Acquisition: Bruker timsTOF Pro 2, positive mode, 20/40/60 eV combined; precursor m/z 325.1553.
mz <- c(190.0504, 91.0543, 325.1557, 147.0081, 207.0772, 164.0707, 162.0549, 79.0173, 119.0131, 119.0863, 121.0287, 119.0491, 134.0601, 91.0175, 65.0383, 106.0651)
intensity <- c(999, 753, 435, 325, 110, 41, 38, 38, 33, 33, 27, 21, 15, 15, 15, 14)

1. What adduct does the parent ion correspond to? [M+H]+
2. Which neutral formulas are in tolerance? C19H20N2O3 (+1.9 ppm), C17H22F2N2S (+2.6 ppm), C9H18F2N8O3 (+3.2 ppm), C13H21N6O2P (+5.1 ppm), C10H25N6O2PS (-5.3 ppm); 42 CHNOPSFCl formulas within 10 ppm
3. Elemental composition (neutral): C19H20N2O3
4. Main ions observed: 207.0772 C10H11N2O3+; 190.0504 C10H8NO3+; 164.0707 C9H10NO2+; 162.0549 C9H8NO2+; 147.0081 C8H3O3+; 119.0863 C9H11+; 119.0131 C7H3O2+; 91.0543 C7H7+
5. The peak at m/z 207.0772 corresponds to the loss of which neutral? C9H10
6. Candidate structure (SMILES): CC(CNC(=O)c1ccc2c(c1)C(=O)NCCO2)c1ccccc1
